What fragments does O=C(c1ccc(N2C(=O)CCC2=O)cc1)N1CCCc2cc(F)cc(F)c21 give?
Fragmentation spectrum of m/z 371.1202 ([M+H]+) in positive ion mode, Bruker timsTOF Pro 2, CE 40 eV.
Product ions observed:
strong (>30%): 202.0504
medium (5-30%): 132.0448 174.0557 168.0633
weak (<5%): 196.0564 154.0471 178.0472 168.0258
